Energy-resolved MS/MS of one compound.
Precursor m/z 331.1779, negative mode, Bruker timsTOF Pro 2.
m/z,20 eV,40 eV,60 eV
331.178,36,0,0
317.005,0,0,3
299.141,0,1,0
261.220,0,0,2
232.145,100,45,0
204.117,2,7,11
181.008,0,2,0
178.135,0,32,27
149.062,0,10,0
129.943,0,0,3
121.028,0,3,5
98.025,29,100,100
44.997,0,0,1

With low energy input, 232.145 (C13H18N3O-) is the prominent product ion; with high energy input, 98.025 (C4H4NO2-) is.
What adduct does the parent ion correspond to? [M-H]-
Which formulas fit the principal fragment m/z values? 232.145 C13H18N3O-; 178.135 C10H16N3-; 98.025 C4H4NO2-
State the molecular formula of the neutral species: C17H24N4O3
Candidate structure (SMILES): O=C(CCN1C(=O)CCC1=O)Nc1cc(CC2CCCCC2)n[nH]1
